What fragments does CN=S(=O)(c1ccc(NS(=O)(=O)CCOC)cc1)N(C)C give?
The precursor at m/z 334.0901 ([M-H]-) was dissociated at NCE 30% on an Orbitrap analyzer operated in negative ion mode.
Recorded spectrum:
Intense, >30%: 242.072 213.046 122.024
Moderate, 5-30%: 334.089 123.012 261.013
Faint, <5%: 159.023 183.023 210.047 96.009 242.102
